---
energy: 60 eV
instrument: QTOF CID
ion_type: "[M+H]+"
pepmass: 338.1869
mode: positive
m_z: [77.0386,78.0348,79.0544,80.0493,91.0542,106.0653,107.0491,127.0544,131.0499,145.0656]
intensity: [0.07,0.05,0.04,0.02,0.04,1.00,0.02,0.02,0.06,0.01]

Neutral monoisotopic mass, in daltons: 337.1790
Give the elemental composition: C20H23N3O2
What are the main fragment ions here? 131.0499 C9H7O+, 106.0653 C7H8N+, 79.0544 C6H7+, 78.0348 C5H4N+, 77.0386 C6H5+
SMILES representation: O=C(NCCc1ccncc1)NC1CC2(CCC2)Oc2ccccc21
